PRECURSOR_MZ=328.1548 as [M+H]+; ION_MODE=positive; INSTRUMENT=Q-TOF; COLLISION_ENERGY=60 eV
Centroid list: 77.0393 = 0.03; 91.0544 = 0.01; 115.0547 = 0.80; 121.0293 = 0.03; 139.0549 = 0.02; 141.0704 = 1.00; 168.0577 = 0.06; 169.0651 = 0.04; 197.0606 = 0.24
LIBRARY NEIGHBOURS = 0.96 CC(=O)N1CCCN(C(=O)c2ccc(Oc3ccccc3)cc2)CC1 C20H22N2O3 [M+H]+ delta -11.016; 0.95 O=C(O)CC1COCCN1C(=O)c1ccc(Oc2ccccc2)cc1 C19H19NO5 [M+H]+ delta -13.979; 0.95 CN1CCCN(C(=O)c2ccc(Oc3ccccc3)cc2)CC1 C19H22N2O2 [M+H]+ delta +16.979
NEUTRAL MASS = 327.1471
FORMULA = C19H21NO4
PRECURSOR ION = C19H22NO4+
FRAGMENTS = 197.0606 C13H9O2+; 168.0577 C12H8O+; 141.0704 C11H9+
SMILES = COC1CC(CO)N(C(=O)c2ccc(Oc3ccccc3)cc2)C1
